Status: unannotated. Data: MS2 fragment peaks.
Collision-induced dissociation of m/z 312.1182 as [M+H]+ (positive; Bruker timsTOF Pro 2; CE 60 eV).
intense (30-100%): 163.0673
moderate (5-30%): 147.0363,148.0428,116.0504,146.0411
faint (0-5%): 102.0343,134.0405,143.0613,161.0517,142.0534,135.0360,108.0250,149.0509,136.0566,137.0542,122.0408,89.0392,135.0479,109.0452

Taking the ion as [M+H]+, the neutral mass is 312.1182 - 1.0073 = 311.1109 Da.
38 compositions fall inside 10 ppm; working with C14H18FN3O2S (+1.8 ppm; RDBE 7).
How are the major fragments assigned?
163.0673 C9H8FN2+, loss of C5H11NO2S
161.0517 C9H6FN2+, loss of C5H13NO2S
148.0428 C5H10NO2S+, loss of C9H9FN2
147.0363 C8H4FN2+, loss of C6H15NO2S
146.0411 C9H5FN+, loss of C5H14N2O2S
134.0405 C8H5FN+, loss of C6H14N2O2S
102.0343 C7H4N+, loss of C7H15FN2O2S
Identified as CCCS(=O)(=O)N1CCN(c2ccc(C#N)cc2F)CC1 (molecular formula C14H18FN3O2S).
